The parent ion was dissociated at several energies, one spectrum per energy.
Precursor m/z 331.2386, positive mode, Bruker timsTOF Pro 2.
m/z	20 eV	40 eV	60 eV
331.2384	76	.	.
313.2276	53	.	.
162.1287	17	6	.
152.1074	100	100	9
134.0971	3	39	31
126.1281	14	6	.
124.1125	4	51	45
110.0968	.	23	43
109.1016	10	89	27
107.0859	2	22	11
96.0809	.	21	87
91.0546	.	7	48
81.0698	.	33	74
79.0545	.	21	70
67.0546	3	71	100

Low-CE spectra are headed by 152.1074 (C9H14NO+); high-CE spectra are headed by 67.0546 (C5H7+).
Ion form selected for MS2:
[M+H]+
Annotate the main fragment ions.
313.2276 C20H29N2O+, 162.1287 C11H16N+, 152.1074 C9H14NO+, 134.0971 C9H12N+, 126.1281 C8H16N+, 124.1125 C8H14N+, 110.0968 C7H12N+, 109.1016 C8H13+
Neutral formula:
C20H30N2O2
Which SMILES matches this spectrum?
CC(O)CC(CNC(=O)N1CCCC1C1CCC1)c1ccccc1
